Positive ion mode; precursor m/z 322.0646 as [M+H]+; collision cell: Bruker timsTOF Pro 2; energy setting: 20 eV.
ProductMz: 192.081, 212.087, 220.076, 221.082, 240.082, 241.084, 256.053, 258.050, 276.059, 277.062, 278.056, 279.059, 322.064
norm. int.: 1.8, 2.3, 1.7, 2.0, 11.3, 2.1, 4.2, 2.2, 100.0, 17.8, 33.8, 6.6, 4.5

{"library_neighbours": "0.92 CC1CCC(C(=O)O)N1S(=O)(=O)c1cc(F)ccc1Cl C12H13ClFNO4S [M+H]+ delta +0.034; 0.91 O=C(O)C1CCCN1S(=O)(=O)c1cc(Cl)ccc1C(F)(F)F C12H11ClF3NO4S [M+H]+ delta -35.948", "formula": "C16H13ClFNO3", "neutral_losses": "CH2O2 (formic acid (or H2O + CO)) to 276.059", "smiles": "O=C(O)Cc1cccc(NC(=O)Cc2c(F)cccc2Cl)c1"}
